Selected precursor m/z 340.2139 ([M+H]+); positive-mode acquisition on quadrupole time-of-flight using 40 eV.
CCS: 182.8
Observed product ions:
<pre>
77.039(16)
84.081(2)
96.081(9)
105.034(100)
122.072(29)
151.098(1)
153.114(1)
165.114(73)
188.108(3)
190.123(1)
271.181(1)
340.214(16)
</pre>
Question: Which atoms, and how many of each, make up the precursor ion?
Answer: C19H26N5O+
Question: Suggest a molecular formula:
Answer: C19H25N5O
Question: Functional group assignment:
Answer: amide, tertiary amine, benzene ring, piperidine, pyrrolidine
Question: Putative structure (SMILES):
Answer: C1CC(c2nnc[nH]2)CCN1CC1CCN(C(=O)c2ccccc2)C1
